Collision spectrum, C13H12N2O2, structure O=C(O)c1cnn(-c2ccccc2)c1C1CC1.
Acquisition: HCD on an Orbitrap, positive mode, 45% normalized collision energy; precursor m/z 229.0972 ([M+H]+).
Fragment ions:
77.0385	56	C6H5+
82.0650	50
91.0541	40
95.0491	73
104.0494	64
117.0573	43
130.0651	62
143.0729	100
144.0807	96
157.0759	49	C10H9N2+
169.0760	71	C11H9N2+
229.0970	41	C13H13N2O2+
